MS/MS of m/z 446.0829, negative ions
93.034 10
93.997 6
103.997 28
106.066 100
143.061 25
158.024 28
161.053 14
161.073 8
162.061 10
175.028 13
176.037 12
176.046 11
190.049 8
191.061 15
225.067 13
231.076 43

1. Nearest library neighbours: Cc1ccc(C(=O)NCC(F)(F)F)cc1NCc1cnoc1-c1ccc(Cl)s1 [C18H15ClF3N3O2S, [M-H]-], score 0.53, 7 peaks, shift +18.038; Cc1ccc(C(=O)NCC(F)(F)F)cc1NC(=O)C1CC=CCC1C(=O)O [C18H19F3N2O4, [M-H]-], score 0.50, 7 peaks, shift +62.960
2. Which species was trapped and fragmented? [M-H]-
3. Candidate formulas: C18H20F3N3O3S2 (+0.8 ppm), C18H23FNO7PS (-3.4 ppm), C11H20F6N5O3PS (-6.0 ppm), C14H16F3N9OS2 (+6.8 ppm); 306 CHNOPSFCl formulas within 10 ppm
4. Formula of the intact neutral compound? C18H20F3N3O3S2
5. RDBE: 9
6. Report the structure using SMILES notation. Cc1nc2c(s1)C(N(C)S(=O)(=O)c1ccc(C(=O)NCC(F)(F)F)cc1)CCC2
7. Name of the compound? 4-[methyl(2-methyl-4,5,6,7-tetrahydro-1,3-benzothiazol-7-yl)sulfamoyl]-N-(2,2,2-trifluoroethyl)benzamide
8. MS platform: Bruker timsTOF Pro 2
9. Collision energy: 60 eV
10. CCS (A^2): 204.6
